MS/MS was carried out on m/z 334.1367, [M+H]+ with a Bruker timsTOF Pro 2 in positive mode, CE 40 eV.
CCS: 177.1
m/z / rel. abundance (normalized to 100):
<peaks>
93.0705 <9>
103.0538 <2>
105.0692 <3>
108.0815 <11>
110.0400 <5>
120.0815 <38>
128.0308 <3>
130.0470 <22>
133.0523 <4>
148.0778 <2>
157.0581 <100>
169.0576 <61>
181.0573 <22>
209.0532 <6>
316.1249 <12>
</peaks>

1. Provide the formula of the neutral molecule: C17H17F2N3O2
2. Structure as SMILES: CC(=O)Nc1cc(F)c(F)cc1NCC(=O)Nc1ccc(C)cc1
3. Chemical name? 2-[(2-acetamido-4,5-difluorophenyl)amino]-N-(4-methylphenyl)acetamide
